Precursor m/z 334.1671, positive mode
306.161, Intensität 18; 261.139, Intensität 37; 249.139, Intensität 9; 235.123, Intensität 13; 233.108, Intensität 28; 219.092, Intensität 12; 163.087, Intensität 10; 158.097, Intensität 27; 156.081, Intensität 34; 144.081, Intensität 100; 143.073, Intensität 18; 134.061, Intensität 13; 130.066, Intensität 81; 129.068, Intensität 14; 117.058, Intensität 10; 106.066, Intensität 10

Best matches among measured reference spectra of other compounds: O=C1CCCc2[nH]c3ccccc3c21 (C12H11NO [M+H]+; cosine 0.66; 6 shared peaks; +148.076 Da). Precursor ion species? [M+H]+. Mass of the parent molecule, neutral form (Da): 333.1590. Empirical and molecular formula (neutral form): C19H19N5O. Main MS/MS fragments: 158.097 C11H12N+, 156.081 C11H10N+, 144.081 C10H10N+, 143.073 C10H9N+, 130.066 C9H8N+, 129.068 C10H9+, 117.058 C8H7N+. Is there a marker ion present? 130.066 = indolylmethyl (quinolinium). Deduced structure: O=C(Cn1nnc2ccccc21)NCCCc1c[nH]c2ccccc12. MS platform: Bruker timsTOF Pro 2. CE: 20/40/60 eV combined. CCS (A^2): 173.1.
